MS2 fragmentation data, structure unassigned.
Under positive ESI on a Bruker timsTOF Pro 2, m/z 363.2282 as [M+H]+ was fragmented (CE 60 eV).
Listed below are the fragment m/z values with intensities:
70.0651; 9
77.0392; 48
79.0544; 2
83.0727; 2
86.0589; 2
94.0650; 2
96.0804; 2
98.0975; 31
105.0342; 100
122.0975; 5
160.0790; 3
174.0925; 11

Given [M+H]+, one obtains M = 363.2282 - 1.0073 = 362.2209 Da.
My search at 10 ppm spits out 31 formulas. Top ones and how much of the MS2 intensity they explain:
C20H30N2O4 +1.0 ppm, 99%
C21H26N6 -2.7 ppm, 99%
C18H27FN6O -5.8 ppm, 99%
C20H31ClN4 -7.7 ppm, 100%
C16H26N8O2 +8.4 ppm, 99%
C20H31ClN4 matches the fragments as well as C20H30N2O4; still, the formula is C20H30N2O4 (+1.0 ppm, RDBE 7).
Given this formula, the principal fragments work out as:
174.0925 C11H12NO+, loss of C9H19NO3
122.0975 C8H12N+, loss of C12H19NO4
105.0342 C7H5O+, loss of C13H26N2O3; benzoyl
98.0975 C6H12N+, loss of C14H19NO4
77.0392 C6H5+, loss of C14H26N2O4; phenyl
70.0651 C4H8N+, loss of C16H23NO4
Give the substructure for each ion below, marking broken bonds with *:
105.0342 *C(=O)c1ccccc1
98.0975 *CN1CCC(*)CC1
77.0392 *c1ccccc1
Compound: N-(1-{2-hydroxy-3-[(oxolan-2-yl)methoxy]propyl}piperidin-4-yl)benzamide. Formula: C20H30N2O4. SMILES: O=C(NC1CCN(CC(O)COCC2CCCO2)CC1)c1ccccc1.
